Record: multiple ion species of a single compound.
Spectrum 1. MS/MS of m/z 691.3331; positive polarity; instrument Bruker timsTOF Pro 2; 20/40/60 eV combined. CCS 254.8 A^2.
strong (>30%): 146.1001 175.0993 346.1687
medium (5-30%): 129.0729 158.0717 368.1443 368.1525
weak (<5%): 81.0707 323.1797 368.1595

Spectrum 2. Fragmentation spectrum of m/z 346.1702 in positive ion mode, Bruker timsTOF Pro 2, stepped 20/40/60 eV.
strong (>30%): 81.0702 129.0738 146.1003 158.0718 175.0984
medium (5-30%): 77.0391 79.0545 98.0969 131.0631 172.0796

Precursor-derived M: 345.1629 from 691.3331 as [2M+H]+; 345.1629 from 346.1702 as [M+H]+.
1. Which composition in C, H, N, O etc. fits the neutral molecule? C17H23N5OS
2. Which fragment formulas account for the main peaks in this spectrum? from the [M+H]+ precursor, 175.0984 C9H11N4+, 158.0718 C9H8N3+, 146.1003 C7H16NS+, 129.0738 C7H13S+, 81.0702 C6H9+
3. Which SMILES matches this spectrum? CSC1CCCCC1NC(=O)NCc1cccc(-n2cncn2)c1
4. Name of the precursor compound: 3-[2-(methylsulfanyl)cyclohexyl]-1-{[3-(1H-1,2,4-triazol-1-yl)phenyl]methyl}urea
